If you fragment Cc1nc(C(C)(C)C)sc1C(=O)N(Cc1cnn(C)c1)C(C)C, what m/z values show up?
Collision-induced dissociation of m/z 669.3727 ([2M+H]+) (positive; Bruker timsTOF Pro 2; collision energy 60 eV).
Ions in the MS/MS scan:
mz[95.0604] = 11, mz[182.0618] = 11, mz[211.0853] = 3, mz[241.1362] = 11, mz[276.1172] = 3, mz[335.1908] = 100
